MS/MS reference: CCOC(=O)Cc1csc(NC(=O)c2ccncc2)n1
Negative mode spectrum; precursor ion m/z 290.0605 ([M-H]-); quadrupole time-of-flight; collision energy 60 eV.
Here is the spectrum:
Product m/z: 78.035 103.030 113.979 137.989 146.036
Int.: 269 68 28 21 1000
annotation: [C5H4N-] [C6H3N2-] - [C5H2N2OS-] -
